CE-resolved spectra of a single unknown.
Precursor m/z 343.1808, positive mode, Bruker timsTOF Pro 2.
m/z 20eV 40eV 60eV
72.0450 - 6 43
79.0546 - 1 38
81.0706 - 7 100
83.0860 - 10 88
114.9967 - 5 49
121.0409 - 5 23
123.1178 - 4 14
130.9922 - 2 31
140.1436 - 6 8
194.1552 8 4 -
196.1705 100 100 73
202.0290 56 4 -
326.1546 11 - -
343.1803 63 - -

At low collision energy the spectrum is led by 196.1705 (C12H22NO+); at high energy, 81.0706 (C6H9+) takes over.
adduct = [M+H]+
formula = C15H26N4O3S
smiles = NS(=O)(=O)c1cnn(CCC(=O)NCCCC2CCCCC2)c1
